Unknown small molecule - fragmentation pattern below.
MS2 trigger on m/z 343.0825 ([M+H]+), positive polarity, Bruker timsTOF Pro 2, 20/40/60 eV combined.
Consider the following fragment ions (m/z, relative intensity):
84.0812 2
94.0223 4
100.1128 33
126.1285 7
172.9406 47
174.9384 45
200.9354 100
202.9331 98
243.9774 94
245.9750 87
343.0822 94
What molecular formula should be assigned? C15H20BrFN2O
Key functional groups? amide, tertiary amine, benzene ring, piperidine, aryl fluoride, aryl bromide
Report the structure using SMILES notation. CC1CCN(CCNC(=O)c2cc(F)cc(Br)c2)CC1
